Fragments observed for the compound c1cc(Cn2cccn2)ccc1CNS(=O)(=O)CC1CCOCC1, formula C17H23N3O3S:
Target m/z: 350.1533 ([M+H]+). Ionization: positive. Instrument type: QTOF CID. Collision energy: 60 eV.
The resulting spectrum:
       m/z          I
=====================
    77.039          6
    79.055          6
    91.055        100
   103.055          4
   105.071         28
   118.066         10
   119.074         61
CCS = 174.8
